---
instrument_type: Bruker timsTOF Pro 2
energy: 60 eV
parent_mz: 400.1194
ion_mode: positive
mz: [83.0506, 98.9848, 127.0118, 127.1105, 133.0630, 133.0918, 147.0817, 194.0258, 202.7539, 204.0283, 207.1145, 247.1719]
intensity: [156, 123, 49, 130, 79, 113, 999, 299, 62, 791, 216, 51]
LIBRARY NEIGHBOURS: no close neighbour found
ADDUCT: [M+H]+
FORMULA: C19H20F3NO3S
PRECURSOR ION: C19H21F3NO3S+
SMILES: FC(F)(F)c1ccccc1CN(C)S(=O)(=O)CCc1ccc2c(c1)CCO2
